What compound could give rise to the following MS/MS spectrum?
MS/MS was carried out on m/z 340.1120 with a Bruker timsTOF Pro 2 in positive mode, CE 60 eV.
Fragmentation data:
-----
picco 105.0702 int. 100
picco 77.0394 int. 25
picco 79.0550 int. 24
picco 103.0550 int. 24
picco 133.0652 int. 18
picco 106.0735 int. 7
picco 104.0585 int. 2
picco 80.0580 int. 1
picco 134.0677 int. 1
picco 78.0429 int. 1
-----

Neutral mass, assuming [M+H]+: 340.1120 - 1.0073 = 339.1047 Da.
Mass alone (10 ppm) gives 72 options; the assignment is C18H17N3O2S, error +1.7 ppm, RDBE 12.
Explained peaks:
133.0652 C9H9O+, loss of C9H9N3OS
105.0702 C8H9+, loss of C10H9N3O2S
103.0550 C8H7+, loss of C10H11N3O2S
79.0550 C6H7+, loss of C12H11N3O2S
77.0394 C6H5+, loss of C12H13N3O2S; phenyl
Here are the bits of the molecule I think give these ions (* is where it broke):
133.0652 *C(=O)c1cc(C)ccc1C
105.0702 *c1cc(C)ccc1C
103.0550 *c1cc(C)ccc1C
79.0550 *c1cccc(*)c1
This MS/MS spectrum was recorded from COc1cccc(-c2nsc(NC(=O)c3cc(C)ccc3C)n2)c1, which has the formula C18H17N3O2S.
